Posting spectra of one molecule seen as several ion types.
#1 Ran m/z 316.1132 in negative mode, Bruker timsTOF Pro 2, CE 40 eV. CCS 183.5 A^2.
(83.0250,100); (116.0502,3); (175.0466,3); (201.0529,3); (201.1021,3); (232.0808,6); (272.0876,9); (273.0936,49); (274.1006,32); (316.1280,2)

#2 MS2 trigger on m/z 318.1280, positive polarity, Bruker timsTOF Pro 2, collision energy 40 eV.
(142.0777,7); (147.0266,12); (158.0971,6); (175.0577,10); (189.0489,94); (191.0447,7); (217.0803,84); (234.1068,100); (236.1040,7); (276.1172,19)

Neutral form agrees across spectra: 317.1205 from 316.1132 as [M-H]-; 317.1207 from 318.1280 as [M+H]+.
Neutral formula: C16H19N3O2S. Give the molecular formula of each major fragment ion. from the [M-H]- precursor, 274.1006 C14H16N3OS-; 272.0876 C14H14N3OS-; 175.0466 C10H9NS-. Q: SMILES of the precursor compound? CC(=O)NCCCc1ccc(-c2csc(NC(C)=O)n2)cc1.
